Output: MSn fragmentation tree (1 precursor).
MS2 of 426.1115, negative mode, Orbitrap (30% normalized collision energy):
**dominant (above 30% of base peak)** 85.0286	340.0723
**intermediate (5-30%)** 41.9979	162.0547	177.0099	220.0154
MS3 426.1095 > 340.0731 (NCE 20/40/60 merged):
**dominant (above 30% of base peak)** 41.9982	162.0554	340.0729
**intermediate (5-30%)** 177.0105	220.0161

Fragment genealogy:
C23H21ClNO5- -(C4H6O2)-> C19H15ClNO3-
ADDUCT: [M-H]-
FORMULA: C23H22ClNO5
SMILES: N(CCc1ccc(OC(C)(C)C(=O)O)cc1)C(=O)c1ccc(-c2ccc(Cl)cc2)o1
